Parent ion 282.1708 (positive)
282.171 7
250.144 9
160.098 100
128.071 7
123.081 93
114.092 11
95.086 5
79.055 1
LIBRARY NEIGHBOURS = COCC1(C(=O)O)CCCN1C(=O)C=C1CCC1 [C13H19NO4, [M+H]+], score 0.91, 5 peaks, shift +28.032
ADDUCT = [M+H]+
FORMULA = C15H23NO4
GROUPS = carboxylic acid; amide; methoxy; pyrrolidine
SMILES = COCC1(C(=O)O)CCCN1C(=O)C=C1CCCCC1
INSTRUMENT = Bruker timsTOF Pro 2
COLLISION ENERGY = 20 eV
CCS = 165.9
